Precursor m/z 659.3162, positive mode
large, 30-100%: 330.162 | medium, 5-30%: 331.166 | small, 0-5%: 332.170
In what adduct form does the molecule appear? [2M+H]+. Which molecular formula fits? C18H20FN3O2. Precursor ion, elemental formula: C36H41F2N6O4+. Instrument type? Bruker timsTOF Pro 2. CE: 20 eV. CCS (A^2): 251.8.
